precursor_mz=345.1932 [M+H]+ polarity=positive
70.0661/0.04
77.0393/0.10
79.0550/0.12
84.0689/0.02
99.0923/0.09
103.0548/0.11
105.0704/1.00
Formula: C18H24N4O3
Diagnostic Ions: 77.0393 = phenyl
Name: (2S)-1-(4-{[3-(methoxymethyl)-1,2,4-oxadiazol-5-yl]methyl}piperazin-1-yl)-2-phenylpropan-1-one
Smiles: COCc1noc(CN2CCN(C(=O)C(C)c3ccccc3)CC2)n1
Instrument: Bruker timsTOF Pro 2
Collision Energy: 60 eV
Ccs: 185.6
